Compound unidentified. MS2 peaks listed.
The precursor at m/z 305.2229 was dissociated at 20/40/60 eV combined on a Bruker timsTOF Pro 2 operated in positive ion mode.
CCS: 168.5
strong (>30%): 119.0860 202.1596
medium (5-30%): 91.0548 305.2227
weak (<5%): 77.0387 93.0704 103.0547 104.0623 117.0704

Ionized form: [M+H]+
Proposed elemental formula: C18H28N2O2
Identify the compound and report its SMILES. CCN(CC(=O)O)C1CCN(Cc2c(C)cccc2C)CC1
